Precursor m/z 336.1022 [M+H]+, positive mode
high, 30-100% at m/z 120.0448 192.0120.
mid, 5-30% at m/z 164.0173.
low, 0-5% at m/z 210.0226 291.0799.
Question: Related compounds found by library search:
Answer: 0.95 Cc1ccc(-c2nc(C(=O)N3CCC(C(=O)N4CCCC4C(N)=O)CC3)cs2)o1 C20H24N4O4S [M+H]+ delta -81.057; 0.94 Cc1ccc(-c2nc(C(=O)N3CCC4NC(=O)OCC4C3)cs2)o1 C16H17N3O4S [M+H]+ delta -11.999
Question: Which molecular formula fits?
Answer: C15H17N3O4S
Question: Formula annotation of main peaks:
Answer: 192.0120 C9H6NO2S+; 164.0173 C8H6NOS+
Question: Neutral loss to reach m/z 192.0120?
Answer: C6H12N2O2
Question: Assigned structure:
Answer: Cc1ccc(-c2nc(C(=O)N3CCCC(O)(C(N)=O)C3)cs2)o1
Question: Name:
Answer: 3-hydroxy-1-[2-(5-methylfuran-2-yl)-1,3-thiazole-4-carbonyl]piperidine-3-carboxamide
Question: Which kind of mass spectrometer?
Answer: Bruker timsTOF Pro 2
Question: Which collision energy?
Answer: 40 eV
